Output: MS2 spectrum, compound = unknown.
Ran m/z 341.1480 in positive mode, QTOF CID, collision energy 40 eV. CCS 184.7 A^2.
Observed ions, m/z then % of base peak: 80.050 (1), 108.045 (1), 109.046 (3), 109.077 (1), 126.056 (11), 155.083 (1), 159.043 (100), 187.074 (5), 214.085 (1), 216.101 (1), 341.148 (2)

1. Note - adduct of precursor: [M+H]+
2. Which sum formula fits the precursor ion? C17H20F3N2O2+
3. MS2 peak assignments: 187.074 C10H10F3+, 126.056 C6H8NO2+
4. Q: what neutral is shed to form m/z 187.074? C7H10N2O2
5. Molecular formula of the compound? C17H19F3N2O2
6. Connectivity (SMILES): C(C(C)c1ccc(C(F)(F)F)cc1)N1CC(c2cc(CO)on2)C1
7. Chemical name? [3-(1-{2-[4-(trifluoromethyl)phenyl]propyl}azetidin-3-yl)-1,2-oxazol-5-yl]methanol
